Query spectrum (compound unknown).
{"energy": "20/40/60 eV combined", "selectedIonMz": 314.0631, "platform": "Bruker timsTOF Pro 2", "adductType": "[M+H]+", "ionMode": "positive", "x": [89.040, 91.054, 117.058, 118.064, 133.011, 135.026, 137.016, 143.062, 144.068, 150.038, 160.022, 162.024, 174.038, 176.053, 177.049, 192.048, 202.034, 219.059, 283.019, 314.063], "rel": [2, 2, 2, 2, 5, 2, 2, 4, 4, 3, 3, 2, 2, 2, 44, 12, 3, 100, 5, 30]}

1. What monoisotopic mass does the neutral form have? 313.0555
2. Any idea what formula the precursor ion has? C12H16N3O3S2+
3. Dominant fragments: 283.019 C11H11N2O3S2+, 219.059 C11H11N2OS+, 177.049 C9H9N2S+
4. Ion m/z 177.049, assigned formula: C9H9N2S+
5. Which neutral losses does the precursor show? CH5N (methylamine) to 283.019
6. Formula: C12H15N3O3S2
7. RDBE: 7
8. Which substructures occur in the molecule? sulfonamide; thiophene; pyrimidine
9. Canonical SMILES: CNS(=O)(=O)Cc1nc2sc3c(c2c(=O)[nH]1)CCCC3
